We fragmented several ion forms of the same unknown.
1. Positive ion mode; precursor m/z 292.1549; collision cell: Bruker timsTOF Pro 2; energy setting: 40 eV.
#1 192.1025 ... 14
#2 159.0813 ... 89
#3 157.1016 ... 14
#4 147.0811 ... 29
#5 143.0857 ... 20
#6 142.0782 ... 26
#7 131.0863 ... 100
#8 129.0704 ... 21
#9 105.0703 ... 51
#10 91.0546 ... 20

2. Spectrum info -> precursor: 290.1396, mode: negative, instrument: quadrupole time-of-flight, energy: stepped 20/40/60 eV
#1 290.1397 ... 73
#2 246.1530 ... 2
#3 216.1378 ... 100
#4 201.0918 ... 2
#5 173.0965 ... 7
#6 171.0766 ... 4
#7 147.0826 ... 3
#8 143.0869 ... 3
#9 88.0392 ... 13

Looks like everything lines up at 291.1476 from 292.1549 as [M+H]+; 291.1469 from 290.1396 as [M-H]- neutral.
1. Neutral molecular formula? C16H21NO4
2. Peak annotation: from the [M-H]- precursor, 216.1378 C14H18NO-; 173.0965 C12H13O-; 147.0826 C10H11O-; 88.0392 C3H6NO2-
3. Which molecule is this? 2-{N-methyl-1-[2-(4-methylphenyl)oxan-3-yl]formamido}acetic acid
4. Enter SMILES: Cc1ccc(C2OCCCC2C(=O)N(C)CC(=O)O)cc1
